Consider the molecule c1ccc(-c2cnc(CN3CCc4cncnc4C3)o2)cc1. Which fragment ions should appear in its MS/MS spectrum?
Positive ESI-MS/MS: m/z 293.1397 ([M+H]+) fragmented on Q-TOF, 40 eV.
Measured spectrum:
(77.0383,5)
(103.0545,100)
(105.0335,7)
(119.0607,2)
(120.0557,3)
(134.0721,6)
(135.0798,34)
(148.0876,33)
(158.0606,17)
(160.0757,3)
Ion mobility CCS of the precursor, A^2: 174.1
